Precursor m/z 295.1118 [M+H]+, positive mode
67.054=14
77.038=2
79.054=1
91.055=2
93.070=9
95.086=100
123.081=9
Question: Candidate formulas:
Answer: C9H13F3N6O2 (-2.3 ppm), C14H18N2O3S (+2.4 ppm), C16H19ClO3 (+7.7 ppm), C8H18ClF3N4O2 (-8.6 ppm), C6H17ClF2N6O3 (+9.0 ppm); 38 CHNOPSFCl formulas within 10 ppm
Question: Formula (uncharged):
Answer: C14H18N2O3S
Question: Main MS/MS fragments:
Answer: 123.081 C8H11O+, 95.086 C7H11+, 93.070 C7H9+, 67.054 C5H7+
Question: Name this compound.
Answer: N-(3-sulfamoylphenyl)bicyclo[2.2.1]heptane-1-carboxamide
Question: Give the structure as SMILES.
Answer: NS(=O)(=O)c1cccc(NC(=O)C23CCC(CC2)C3)c1
Question: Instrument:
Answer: Bruker timsTOF Pro 2
Question: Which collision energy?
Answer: 60 eV
Question: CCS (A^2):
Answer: 174.6
